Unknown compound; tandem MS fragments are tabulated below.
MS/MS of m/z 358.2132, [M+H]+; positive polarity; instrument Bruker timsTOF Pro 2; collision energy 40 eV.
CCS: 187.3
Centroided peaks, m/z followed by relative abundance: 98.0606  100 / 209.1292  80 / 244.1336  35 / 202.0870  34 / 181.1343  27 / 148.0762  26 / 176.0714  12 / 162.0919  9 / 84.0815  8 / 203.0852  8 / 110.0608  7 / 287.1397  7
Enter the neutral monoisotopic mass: 357.2052
Proposed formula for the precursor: C20H28N3O3+
Peak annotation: 244.1336 C15H18NO2+, 209.1292 C11H17N2O2+, 202.0870 C12H12NO2+, 181.1343 C10H17N2O+, 98.0606 C5H8NO+
Can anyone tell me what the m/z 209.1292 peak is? C11H17N2O2+
Anyone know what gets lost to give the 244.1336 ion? C5H10N2O
Structurally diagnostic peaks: 84.0815 = tetrahydropyridinium (piperidine type)
Determine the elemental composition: C20H27N3O3
What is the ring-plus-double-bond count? 9
Substructures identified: amide; urea; benzene ring; piperidine; pyrrolidine
Identify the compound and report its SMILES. Cc1ccc2c(c1)OCCN2C(=O)C1CCCN(C(=O)N2CCCC2)C1
